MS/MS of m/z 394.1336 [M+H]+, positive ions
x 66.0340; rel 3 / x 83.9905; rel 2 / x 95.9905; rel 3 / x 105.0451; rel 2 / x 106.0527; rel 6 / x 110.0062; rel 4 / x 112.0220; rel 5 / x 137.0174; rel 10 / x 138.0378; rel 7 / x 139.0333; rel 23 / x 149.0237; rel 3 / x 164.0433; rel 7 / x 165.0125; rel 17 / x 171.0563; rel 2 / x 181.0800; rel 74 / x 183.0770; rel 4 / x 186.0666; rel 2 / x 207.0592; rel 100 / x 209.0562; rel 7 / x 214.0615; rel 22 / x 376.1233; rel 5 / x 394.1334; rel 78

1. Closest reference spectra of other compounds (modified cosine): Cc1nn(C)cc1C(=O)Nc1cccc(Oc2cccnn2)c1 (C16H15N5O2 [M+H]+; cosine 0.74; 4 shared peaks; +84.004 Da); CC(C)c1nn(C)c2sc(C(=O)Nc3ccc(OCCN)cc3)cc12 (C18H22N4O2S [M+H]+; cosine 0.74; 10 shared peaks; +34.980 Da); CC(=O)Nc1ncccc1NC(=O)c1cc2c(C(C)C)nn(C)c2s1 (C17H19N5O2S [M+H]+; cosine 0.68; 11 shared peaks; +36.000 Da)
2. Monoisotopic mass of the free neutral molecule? 393.1259
3. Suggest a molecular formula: C20H19N5O2S
4. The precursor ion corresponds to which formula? C20H20N5O2S+
5. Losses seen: H2O (water) to 376.1233
6. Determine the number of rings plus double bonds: 14
7. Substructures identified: amide; benzene ring; thiophene; pyrazole
8. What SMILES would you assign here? c1(Oc2cccnn2)cccc(NC(=O)c2cc3c(C(C)C)nn(C)c3s2)c1
9. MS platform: Bruker timsTOF Pro 2
10. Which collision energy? stepped 20/40/60 eV
11. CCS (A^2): 201.1
